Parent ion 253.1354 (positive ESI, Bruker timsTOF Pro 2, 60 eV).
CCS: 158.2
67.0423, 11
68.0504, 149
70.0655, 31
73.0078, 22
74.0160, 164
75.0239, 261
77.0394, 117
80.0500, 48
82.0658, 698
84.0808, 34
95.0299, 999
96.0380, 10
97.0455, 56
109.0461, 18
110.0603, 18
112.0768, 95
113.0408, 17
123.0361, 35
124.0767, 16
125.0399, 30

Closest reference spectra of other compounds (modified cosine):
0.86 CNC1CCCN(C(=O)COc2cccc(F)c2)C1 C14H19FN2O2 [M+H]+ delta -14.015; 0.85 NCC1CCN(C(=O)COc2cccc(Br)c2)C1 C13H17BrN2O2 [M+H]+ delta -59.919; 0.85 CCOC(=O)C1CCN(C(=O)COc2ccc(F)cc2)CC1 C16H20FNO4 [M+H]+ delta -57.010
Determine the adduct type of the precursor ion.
[M+H]+
What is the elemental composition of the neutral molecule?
C13H17FN2O2
Annotated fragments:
112.0768 C6H10NO+, 97.0455 C6H6F+, 95.0299 C6H4F+, 82.0658 C5H8N+, 68.0504 C4H6N+
Can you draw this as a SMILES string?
c1(OCC(=O)N2CCC(CN)C2)ccc(F)cc1
